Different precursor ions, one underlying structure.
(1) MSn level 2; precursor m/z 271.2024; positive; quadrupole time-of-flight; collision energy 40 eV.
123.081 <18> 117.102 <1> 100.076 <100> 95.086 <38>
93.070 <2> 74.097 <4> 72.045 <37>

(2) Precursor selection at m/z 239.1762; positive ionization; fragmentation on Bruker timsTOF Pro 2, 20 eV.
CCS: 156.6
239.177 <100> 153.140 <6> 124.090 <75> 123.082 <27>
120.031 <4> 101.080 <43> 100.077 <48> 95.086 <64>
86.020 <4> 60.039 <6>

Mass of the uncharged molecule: 270.1951 from 271.2024 as [M+H]+, 270.1951 from 239.1762 as [M+H-CH3OH]+.
{"formula": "C14H26N2O3", "fragments": "from the [M+H]+ precursor, 123.081 C8H11O+; 100.076 C5H10NO+; 95.086 C7H11+; 74.097 C4H12N+; 72.045 C3H6NO+", "smiles": "O(C)C(=O)C1CCCCCC1NC(=O)N(CC)CC"}
